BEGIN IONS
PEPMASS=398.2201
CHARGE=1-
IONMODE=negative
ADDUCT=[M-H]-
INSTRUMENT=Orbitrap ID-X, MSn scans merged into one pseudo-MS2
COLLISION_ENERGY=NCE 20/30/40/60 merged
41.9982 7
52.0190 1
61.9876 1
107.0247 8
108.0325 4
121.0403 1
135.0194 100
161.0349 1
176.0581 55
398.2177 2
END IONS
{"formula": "C21H29N5O3", "smiles": "Cc1nn(C)c(C)c1CCCN(C)C(=O)COc1ccc(NC(=O)C2CC2)cn1", "name": "N-[6-({METHYL[3-(1,3,5-TRIMETHYL-1H-PYRAZOL-4-YL)PROPYL]CARBAMOYL}METHOXY)PYRIDIN-3-YL]CYCLOPROPANECARBOXAMIDE"}
